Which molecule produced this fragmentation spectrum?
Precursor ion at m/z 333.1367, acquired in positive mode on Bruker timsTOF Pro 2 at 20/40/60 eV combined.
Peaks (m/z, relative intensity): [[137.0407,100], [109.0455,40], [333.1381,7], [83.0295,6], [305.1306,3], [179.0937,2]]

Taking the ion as [M+H]+, the neutral mass is 333.1367 - 1.0073 = 332.1294 Da.
Accurate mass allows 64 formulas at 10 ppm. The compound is C16H17FN4O3 (+2.9 ppm, 10 rings plus double bonds).
Main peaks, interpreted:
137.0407 C8H6FO+, loss of C8H12N4O2
109.0455 C7H6F+, loss of C9H12N4O3; fluorobenzyl
Output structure c1cnnn1C1CC(C(=O)O)CC1NC(=O)c1ccc(F)cc1C, formula C16H17FN4O3.
